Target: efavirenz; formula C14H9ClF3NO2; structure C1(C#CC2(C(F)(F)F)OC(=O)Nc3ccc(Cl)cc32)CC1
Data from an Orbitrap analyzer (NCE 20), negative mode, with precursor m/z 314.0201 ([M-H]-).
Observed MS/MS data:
peak_mz = np.array([314.019,244.016,68.995,241.998,230.017,250.023,200.026,270.029,214.046,216.021,161.021])
i = np.array([1000,611,440,307,237,185,81,74,68,65,55])
annotation = ["C14H8ClF3NO2-","C13H7ClNO2-","CF3-","C11H4ClF3N-","C13H6ClFN-","C13H7ClF2N-","C12H7ClN-","C13H8ClF3N-","C13H6F2N-","C12H7ClNO-",""]
